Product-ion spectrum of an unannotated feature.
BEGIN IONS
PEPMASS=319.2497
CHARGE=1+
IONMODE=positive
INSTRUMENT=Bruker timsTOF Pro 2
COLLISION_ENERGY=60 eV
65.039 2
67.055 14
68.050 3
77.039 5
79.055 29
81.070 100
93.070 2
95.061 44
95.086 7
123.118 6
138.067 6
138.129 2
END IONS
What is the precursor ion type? [M+H]+
Determine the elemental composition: C18H30N4O
What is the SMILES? CC1CC2CCCCC2N1C(=O)NCCc1ccn(C(C)C)n1
